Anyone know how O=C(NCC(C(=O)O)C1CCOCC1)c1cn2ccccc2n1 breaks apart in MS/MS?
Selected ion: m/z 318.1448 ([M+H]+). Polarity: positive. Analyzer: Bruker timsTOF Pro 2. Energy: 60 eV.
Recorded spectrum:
**Abundant [over 30%]** 117.0451 145.0400
**Less abundant [5 to 30%]** 90.0344 95.0495
**Low abundance [up to 5%]** 77.0392 91.0549
